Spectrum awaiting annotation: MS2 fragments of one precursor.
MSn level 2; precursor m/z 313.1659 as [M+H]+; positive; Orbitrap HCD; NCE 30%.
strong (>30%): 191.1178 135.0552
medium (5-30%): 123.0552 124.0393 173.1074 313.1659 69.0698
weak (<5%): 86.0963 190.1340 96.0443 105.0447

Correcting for [M+H]+, the parent compound comes out at 313.1659 - 1.0073 = 312.1586 Da.
17 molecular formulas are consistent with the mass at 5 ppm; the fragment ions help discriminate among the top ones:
C17H20N4O2 0.0 ppm, 100%
C14H21FN4O3 -3.7 ppm, 100%
C10H17FN10O +4.9 ppm, 96%
Equal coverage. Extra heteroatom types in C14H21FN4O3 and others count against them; C17H20N4O2 stands (0.0 ppm, RDBE 10).
The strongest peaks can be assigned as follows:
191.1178 C11H15N2O+, loss of C6H6N2O
173.1074 C11H13N2+, loss of C6H8N2O2
135.0552 C7H7N2O+, loss of C10H14N2O
123.0552 C6H7N2O+, loss of C11H14N2O
86.0963 C5H12N+, loss of C12H9N3O2
69.0698 C5H9+, loss of C12H12N4O2
Cleavage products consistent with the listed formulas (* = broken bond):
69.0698 *CCCCC*
Best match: N,N'-pentane-1,5-diyldipyridine-2-carboxamide (C17H20N4O2), SMILES O=C(NCCCCCNC(=O)c1ccccn1)c1ccccn1
